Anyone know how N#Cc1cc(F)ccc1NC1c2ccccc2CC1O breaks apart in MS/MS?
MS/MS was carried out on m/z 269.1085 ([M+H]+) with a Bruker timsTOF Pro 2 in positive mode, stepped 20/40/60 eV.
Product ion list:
77.039 11.2; 79.055 9.1; 83.030 24.5; 89.039 2.6; 90.034 11.5; 91.055 7.2; 103.055 9.3; 105.070 28.0; 110.040 51.8; 115.055 62.3; 132.081 24.7; 133.065 100.0; 137.051 37.4; 138.035 70.7; 269.109 86.1
CCS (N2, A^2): 158.0
